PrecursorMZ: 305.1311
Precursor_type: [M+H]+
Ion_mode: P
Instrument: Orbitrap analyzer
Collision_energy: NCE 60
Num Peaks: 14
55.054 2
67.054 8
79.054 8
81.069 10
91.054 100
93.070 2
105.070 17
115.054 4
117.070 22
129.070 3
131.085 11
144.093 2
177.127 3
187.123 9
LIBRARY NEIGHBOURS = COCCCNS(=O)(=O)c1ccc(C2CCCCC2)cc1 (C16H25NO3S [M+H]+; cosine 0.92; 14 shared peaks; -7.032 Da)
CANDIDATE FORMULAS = C16H20N2O2S (-2.4 ppm), C17H21O3P (+3.3 ppm), C8H22ClFN6OS (-3.3 ppm), C9H20N8S2 (-4.6 ppm); 24 CHNOPSFCl formulas within 5 ppm
FORMULA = C16H20N2O2S
DIAGNOSTIC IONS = 91.054 = benzyl/tropylium
GROUPS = benzene ring; pyrazole
SMILES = Cc1ccn(S(=O)(=O)c2ccc(C3CCCCC3)cc2)n1
